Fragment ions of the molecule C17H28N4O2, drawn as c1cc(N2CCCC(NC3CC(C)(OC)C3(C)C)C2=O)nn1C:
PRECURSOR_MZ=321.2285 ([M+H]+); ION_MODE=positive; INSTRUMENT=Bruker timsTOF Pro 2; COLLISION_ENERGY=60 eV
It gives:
mz = np.array([150.103, 148.087, 108.057, 98.072, 95.086, 93.070, 91.055, 80.062, 79.055, 77.039, 67.055, 65.039])
int = np.array([100, 14, 45, 10, 90, 37, 22, 11, 16, 26, 56, 9])
ion = ["C8H12N3+", "C8H10N3+", "C5H6N3+", "C4H8N3+", "C7H11+", "C7H9+", "C7H7+", "C6H8+", "C6H7+", "C6H5+", "C5H7+", "C5H5+"]
